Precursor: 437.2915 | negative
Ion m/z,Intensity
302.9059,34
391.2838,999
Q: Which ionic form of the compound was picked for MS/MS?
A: [M+HCOO]-
Q: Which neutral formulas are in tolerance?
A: C15H34F2N10 (-0.8 ppm), C24H40O4 (+1.6 ppm), C19H41ClN4O2 (+3.8 ppm); 10 CHNOPSFCl formulas within 5 ppm
Q: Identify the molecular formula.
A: C24H40O4
Q: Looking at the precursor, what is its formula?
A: C25H41O6-
Q: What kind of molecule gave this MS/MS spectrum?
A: Steroids and steroid derivatives / Bile acids, alcohols and derivatives
Q: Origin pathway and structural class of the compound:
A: Terpenoids / Steroids / Cholane steroids
Q: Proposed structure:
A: CC(CCC(=O)O)C1CCC2C3CCC4CC(O)CCC4(C)C3CC(O)C12C
Q: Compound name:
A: Deoxycholic acid
Q: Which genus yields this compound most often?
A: Homo
Q: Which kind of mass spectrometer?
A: Orbitrap ID-X
Q: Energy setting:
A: NCE 20
